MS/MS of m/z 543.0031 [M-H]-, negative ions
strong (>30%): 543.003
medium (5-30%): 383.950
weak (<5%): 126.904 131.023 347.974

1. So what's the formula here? C18H18ClIN6O4
2. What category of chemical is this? Purine nucleosides
3. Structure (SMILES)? CNC(=O)C1OC(n2cnc3c(NCc4cccc(I)c4)nc(Cl)nc32)C(O)C1O
4. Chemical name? 2-Cl-IB-Meca
5. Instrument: Orbitrap ID-X
6. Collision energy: NCE 20
